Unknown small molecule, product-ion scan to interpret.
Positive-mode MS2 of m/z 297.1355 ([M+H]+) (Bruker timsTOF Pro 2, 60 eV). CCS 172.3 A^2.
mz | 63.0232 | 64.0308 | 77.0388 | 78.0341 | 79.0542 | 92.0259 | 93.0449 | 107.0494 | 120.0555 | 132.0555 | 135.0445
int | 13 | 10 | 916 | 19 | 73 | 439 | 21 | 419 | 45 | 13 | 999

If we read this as [M+H]+, the neutral should be 297.1355 - 1.0073 = 296.1282 Da.
29 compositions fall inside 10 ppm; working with C16H16N4O2 (+3.0 ppm; RDBE 11).
The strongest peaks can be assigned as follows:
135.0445 C8H7O2+, loss of C8H10N4; methylenedioxybenzyl or methoxybenzoyl
120.0555 C6H6N3+, loss of C10H11NO2
107.0494 C7H7O+, loss of C9H10N4O
79.0542 C6H7+, loss of C10H10N4O2
77.0388 C6H5+, loss of C10H12N4O2; phenyl
Explained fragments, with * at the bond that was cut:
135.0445 *C(=O)c1ccc(OC)cc1
120.0555 *c1nnc2ccccn12
107.0494 *c1ccc(OC)cc1
79.0542 *c1ccc(*)cc1
Assigned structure COc1ccc(C(=O)N(C)Cc2nnc3ccccn23)cc1; molecular formula C16H16N4O2.
